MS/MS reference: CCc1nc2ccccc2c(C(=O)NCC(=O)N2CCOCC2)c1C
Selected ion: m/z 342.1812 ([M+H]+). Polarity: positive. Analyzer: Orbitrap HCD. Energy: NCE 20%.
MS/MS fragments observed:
227.1180:28 "C14H15N2O+" | 255.1127:18 "C15H15N2O2+" | 342.1811:100 "C19H24N3O3+"
